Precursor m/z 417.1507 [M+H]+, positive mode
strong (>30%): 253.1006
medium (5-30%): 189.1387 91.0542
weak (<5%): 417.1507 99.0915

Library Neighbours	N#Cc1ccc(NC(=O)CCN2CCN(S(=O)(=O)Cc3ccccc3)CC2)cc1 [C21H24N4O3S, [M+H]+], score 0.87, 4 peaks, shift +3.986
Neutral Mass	416.1431
Formula	C19H21FN6O2S
Fragments	253.1006 C12H17N2O2S+; 91.0542 C7H7+
Groups	tertiary amine, sulfonamide, benzene ring, piperazine, aryl fluoride
Smiles	O=S(=O)(Cc1ccccc1)N1CCN(Cc2nnnn2-c2cccc(F)c2)CC1
Instrument	Orbitrap ID-X
Collision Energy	NCE 15
